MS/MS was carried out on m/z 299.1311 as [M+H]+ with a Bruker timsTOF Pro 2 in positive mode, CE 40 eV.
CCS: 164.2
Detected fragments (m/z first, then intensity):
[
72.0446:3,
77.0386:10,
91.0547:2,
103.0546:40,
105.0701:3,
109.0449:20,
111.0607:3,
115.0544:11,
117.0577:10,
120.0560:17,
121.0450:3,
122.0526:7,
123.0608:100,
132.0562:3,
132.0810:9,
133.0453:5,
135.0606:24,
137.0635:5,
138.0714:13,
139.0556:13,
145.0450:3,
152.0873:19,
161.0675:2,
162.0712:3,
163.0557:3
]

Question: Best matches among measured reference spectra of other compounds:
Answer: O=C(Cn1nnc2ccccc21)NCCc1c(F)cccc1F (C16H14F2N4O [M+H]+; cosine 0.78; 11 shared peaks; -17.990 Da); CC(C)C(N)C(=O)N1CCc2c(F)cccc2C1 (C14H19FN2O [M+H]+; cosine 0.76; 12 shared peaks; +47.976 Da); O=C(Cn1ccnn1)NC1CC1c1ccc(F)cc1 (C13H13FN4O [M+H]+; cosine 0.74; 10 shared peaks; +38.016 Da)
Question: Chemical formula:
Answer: C16H15FN4O
Question: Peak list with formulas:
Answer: 123.0608 C8H8F+, 109.0449 C7H6F+, 103.0546 C8H7+
Question: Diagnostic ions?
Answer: 109.0449 = fluorobenzyl, 77.0386 = phenyl
Question: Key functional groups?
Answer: amide; benzene ring; aryl fluoride
Question: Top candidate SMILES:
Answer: O=C(Cn1nnc2ccccc21)NCCc1cccc(F)c1
